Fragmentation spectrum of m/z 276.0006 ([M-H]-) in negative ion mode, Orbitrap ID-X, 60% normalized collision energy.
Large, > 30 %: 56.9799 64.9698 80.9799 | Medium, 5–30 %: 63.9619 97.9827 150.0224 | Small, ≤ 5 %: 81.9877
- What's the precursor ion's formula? C9H10NO5S2-
- Label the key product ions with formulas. 80.9799 C4HS-; 64.9698 HO2S-; 63.9619 O2S-
- The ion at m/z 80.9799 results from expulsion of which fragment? C5H9NO5S
- Assigned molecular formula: C9H11NO5S2
- Which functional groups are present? carboxylic acid, sulfonamide, morpholine, thiophene
- Enter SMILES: O=C(O)c1ccc(S(=O)(=O)N2CCOCC2)s1
